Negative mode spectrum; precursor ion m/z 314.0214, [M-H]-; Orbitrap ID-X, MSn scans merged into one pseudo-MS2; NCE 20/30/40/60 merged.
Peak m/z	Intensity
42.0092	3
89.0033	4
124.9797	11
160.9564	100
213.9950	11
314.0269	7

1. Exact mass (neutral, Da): 315.0290
2. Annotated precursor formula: C11H10Cl2N5O2-
3. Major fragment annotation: 160.9564 C6H3Cl2O-, 124.9797 C6H2ClO-, 89.0033 C6HO-
4. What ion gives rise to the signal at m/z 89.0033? C6HO-
5. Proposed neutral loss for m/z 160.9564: C5H7N5O
6. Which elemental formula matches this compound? C11H11Cl2N5O2
7. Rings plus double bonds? 8
8. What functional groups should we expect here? amide; benzene ring; aryl chloride
9. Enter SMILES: CC(Oc1ccc(Cl)cc1Cl)C(=O)Nc1nnn(C)n1
